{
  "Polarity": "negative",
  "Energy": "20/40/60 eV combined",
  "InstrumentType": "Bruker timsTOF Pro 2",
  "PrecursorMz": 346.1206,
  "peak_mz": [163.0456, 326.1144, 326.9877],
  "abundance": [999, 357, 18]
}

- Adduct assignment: [M-H]-
- Formula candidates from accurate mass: C17H18FN3O4 (-0.7 ppm), C13H27Cl2NO5 (+3.6 ppm), C14H28Cl2FNOS (+7.5 ppm); 78 CHNOPSFCl formulas within 10 ppm
- What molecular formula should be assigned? C17H18FN3O4
- State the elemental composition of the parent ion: C17H17FN3O4-
- Fragment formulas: 326.1144 C17H16N3O4-; 163.0456 C9H6FNO-
- Structure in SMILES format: COC1(c2nnc(COc3ccc4[nH]c(C)cc4c3F)o2)CCOC1
- What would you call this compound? 4-fluoro-5-{[5-(3-methoxyoxolan-3-yl)-1,3,4-oxadiazol-2-yl]methoxy}-2-methyl-1H-indole
